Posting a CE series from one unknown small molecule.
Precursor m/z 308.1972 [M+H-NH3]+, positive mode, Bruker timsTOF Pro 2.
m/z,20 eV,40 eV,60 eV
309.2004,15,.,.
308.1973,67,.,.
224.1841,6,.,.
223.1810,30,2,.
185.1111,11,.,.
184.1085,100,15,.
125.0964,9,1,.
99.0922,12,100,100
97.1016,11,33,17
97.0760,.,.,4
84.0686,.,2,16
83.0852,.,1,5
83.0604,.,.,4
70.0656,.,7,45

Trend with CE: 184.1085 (C8H14N3O2+) dominant early, 99.0922 (C5H11N2+) dominant late.
fragments: 223.1810 C13H23N2O+; 184.1085 C8H14N3O2+; 99.0922 C5H11N2+; 97.1016 C7H13+; 84.0686 C4H8N2+; 70.0656 C4H8N+
formula: C16H28N4O3
smiles: NC(=O)NC(=O)CCN1CCN(C(=O)CC2CCCCC2)CC1
